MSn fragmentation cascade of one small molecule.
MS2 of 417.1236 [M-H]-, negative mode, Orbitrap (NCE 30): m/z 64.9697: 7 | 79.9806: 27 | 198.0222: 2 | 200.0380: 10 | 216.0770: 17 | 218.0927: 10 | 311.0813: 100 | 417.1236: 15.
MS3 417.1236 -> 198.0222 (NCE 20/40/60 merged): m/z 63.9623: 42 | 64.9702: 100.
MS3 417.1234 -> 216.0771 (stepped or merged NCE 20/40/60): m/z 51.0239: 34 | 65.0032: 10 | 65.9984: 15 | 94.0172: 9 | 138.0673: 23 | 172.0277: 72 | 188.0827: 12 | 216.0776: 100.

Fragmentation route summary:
C19H21N4O5S- -(C11H13N3O2)-> C8H8NO3S-
C19H21N4O5S- -(C8H11NO3S)-> C11H10N3O2-
1. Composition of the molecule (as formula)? C19H22N4O5S
2. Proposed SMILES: O(C)c1ccccc1CNS(=O)(=O)c1cc(-c2[nH]ncc2C(=O)N(C)C)oc1C
3. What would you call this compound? 5-(4-{[(2-METHOXYPHENYL)METHYL]SULFAMOYL}-5-METHYLFURAN-2-YL)-N,N-DIMETHYL-1H-PYRAZOLE-4-CARBOXAMIDE
